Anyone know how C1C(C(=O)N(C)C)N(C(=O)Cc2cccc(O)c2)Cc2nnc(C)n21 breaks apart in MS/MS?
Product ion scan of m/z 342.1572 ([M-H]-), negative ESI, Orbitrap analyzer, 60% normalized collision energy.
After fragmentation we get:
strong (>30%): 95.0483 107.0496 135.0670
medium (5-30%): 82.0405 93.0340 96.0563 102.0343 108.0560 109.0514 118.0291 122.0354 133.0288 159.0444 163.0616 202.0505 208.1197
